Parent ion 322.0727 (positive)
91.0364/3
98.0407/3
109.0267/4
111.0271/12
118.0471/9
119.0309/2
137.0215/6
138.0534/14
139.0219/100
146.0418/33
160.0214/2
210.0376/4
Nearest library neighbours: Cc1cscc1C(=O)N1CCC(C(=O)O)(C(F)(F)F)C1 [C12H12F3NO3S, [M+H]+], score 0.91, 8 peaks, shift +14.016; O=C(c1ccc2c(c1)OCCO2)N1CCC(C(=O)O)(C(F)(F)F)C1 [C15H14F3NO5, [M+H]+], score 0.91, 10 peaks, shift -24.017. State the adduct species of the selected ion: [M+H]+. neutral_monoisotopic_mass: 321.0646. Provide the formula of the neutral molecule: C13H14F3NO3S. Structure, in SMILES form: Cc1scc(C(=O)N2CCC(C(=O)O)(C(F)(F)F)C2)c1C. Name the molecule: 1-(4,5-dimethylthiophene-3-carbonyl)-3-(trifluoromethyl)pyrrolidine-3-carboxylic acid. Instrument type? Bruker timsTOF Pro 2. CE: 40 eV. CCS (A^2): 165.2.
